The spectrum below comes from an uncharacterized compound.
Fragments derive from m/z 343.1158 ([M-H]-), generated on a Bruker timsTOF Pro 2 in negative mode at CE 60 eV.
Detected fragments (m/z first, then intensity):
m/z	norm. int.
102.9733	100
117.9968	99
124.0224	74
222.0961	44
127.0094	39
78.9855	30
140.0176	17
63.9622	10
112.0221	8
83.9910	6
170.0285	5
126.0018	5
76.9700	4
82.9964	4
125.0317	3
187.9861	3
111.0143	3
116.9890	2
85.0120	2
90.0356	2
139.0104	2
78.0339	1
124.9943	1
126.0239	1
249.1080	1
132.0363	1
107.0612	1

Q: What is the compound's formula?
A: C15H24N2O3S2
Q: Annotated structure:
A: Cc1nc(CS(C)(=O)=O)sc1CC(=O)NCC1CCCCC1
